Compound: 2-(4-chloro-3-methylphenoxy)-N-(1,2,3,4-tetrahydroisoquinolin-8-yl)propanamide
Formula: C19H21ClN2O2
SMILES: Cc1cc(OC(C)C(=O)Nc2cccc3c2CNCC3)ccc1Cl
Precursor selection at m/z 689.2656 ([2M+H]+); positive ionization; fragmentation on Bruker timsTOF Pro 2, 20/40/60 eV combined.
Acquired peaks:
strong (>30%): 345.1372 [C19H22ClN2O2+]
medium (5-30%): 132.0812 [C9H10N+]
weak (<5%): 174.0895 [C11H12NO+] 186.1180
